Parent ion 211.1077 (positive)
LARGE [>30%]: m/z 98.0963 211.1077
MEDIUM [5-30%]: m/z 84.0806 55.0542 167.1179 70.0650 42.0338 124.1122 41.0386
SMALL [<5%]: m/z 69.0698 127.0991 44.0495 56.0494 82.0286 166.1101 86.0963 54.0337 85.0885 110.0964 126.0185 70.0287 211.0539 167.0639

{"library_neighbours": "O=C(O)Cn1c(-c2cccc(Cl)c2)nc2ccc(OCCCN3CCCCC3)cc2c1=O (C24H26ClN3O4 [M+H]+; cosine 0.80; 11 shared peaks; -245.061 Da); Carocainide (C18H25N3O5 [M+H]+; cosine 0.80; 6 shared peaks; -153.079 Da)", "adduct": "[M+H]+", "formula": "C10H14N2O3", "diagnostic_ions": "84.0806 = tetrahydropyridinium (piperidine type)", "smiles": "O=C(O)c1cc(CN2CCCCC2)on1", "instrument": "Orbitrap ID-X, MSn scans merged into one pseudo-MS2", "collision_energy": "NCE 20/30/40/60 merged"}
